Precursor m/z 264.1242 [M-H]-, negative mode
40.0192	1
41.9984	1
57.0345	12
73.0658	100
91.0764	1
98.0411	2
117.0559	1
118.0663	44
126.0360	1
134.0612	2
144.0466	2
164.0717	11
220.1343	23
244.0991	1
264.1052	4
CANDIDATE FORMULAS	C14H19NO4 (+0.3 ppm), C11H20FNO5 (-4.1 ppm), C8H20N5O3P (+4.2 ppm); 8 CHNOPSFCl formulas within 5 ppm
FORMULA	C14H19NO4
GROUPS	carboxylic acid, carbamate, benzene ring
SMILES	CN(C(=O)OC(C)(C)C)C(C(=O)O)c1ccccc1
NAME	boc-d-n-me-phg-oh
INSTRUMENT	Orbitrap ID-X
COLLISION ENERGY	NCE 20
